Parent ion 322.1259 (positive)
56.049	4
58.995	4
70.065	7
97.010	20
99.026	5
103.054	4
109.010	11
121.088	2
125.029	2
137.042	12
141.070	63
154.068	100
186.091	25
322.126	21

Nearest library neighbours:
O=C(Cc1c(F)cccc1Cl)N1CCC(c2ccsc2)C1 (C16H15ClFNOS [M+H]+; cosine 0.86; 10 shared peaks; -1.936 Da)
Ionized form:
[M+H]+
Molecular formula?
C20H19NOS
Determine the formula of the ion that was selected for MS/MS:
C20H20NOS+
Fragmentation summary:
186.091 C12H12NO+, 154.068 C8H12NS+, 141.070 C11H9+, 137.042 C8H9S+, 109.010 C6H5S+, 97.010 C5H5S+, 70.065 C4H8N+, 56.049 C3H6N+
Present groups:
amide; benzene ring; thiophene
What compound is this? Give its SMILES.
O=C(Cc1cccc2ccccc12)NCC1(c2ccsc2)CC1
Which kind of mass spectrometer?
Orbitrap ID-X
Energy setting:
stepped or merged NCE 15/20/60
